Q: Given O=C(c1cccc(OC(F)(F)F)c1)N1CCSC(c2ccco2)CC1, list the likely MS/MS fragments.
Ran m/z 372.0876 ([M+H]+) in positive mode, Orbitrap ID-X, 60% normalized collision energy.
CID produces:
77.038   3 <C6H5+>
79.054   86 <C6H7+>
95.048   17
107.048   59
113.039   2
123.034   6
179.030   4
189.015   100
